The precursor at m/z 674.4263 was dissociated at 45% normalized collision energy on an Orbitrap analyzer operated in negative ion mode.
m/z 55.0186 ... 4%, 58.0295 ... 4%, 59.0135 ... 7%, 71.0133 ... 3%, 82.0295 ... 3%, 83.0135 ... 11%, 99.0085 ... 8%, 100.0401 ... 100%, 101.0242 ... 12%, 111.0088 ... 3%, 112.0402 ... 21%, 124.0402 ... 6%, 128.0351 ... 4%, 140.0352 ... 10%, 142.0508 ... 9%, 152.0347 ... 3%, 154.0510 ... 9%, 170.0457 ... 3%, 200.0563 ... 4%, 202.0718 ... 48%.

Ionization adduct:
[M-H]-
Molecular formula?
C38H61NO9
Q: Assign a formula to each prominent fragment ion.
202.0718 C8H12NO5-; 112.0402 C5H6NO2-; 101.0242 C4H5O3-; 100.0401 C4H6NO2-; 83.0135 C4H3O2-
Double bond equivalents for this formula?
9
Chemical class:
Lipids and lipid-like molecules > Prenol lipids > Terpene glycosides
Predicted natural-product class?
Terpenoids / Triterpenoids
Give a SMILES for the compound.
CC(=O)NC1C(OC2CCC3(C)C(CCC4(C)C3CC=C3C5CC(C)(C)CCC5(C(=O)O)C(O)CC34C)C2(C)C)OC(CO)C(O)C1O
